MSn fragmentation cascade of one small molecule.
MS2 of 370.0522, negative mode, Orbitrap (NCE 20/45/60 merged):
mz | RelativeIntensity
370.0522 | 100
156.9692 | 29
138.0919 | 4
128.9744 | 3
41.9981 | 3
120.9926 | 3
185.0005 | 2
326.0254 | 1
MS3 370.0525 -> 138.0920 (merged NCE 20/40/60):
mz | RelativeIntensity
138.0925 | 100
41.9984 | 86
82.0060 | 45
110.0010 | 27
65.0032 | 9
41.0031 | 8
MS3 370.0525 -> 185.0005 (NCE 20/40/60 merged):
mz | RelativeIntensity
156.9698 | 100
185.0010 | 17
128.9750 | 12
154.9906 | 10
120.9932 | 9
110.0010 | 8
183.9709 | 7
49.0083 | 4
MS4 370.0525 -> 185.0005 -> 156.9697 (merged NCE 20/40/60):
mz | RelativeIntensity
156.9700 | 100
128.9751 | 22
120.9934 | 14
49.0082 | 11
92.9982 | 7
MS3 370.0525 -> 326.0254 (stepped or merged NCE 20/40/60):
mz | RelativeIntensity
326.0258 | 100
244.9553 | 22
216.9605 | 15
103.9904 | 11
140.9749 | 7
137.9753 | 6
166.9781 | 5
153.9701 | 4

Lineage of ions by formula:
C16H17ClNO5S- -(C8H5ClO4S)-> C8H12NO-
C16H17ClNO5S- -(C2H4O)-> C14H13ClNO4S-
Question: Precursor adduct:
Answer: [M-H]-
Question: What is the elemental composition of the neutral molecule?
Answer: C16H18ClNO5S
Question: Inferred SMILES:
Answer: O=C(CC1CCC2CC12)NS(=O)(=O)c1cc2c(cc1Cl)OCCO2
